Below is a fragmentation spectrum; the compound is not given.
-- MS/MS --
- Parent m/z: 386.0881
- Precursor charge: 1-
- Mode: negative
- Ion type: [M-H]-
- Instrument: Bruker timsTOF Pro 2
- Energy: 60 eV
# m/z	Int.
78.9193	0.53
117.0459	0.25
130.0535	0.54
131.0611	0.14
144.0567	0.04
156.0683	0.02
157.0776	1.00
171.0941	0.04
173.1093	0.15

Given [M-H]-, one obtains M = 386.0881 + 1.0073 = 387.0954 Da.
The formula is C19H22BrN3O (+1.9 ppm, RDBE 10).
Proposed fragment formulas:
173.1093 C11H13N2-, loss of C8H8BrNO
157.0776 C10H9N2-, loss of C9H12BrNO
144.0567 C8H6N3-, loss of C11H15BrO
131.0611 C8H7N2-, loss of C11H14BrNO
130.0535 C8H6N2-, loss of C11H15BrNO
117.0459 C7H5N2-, loss of C12H16BrNO
78.9193 Br-, loss of C19H21N3O; bromide
Answer: C19H22BrN3O, c1cc(Br)cc(CNC(c2nc3ccccc3[nH]2)C(C)C)c1OC
